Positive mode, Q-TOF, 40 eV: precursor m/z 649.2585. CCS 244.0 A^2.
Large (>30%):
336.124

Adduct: [2M+Na]+
Formula: C16H16FN5O
